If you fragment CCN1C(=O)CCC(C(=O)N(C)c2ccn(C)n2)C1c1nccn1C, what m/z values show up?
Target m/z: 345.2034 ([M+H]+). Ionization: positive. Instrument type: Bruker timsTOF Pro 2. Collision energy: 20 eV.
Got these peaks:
mass/charge|Intensity|assignment
138.103|0.06|C7H12N3+
189.067|0.03|C10H9N2O2+
206.129|0.03|C11H16N3O+
218.093|0.22|C11H12N3O2+
234.125|1.00|C12H16N3O2+
263.151|0.12|C13H19N4O2+
300.147|0.08|C15H18N5O2+
345.204|0.60|C17H25N6O2+
